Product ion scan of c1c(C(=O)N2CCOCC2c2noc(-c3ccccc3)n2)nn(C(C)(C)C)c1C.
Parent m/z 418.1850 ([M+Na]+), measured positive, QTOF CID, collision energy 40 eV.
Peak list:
strong (>30%): 109.0400 194.0922
medium (5-30%): 165.1025 418.1830
weak (<5%): 110.0391 272.1425 362.1235
CCS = 207.2
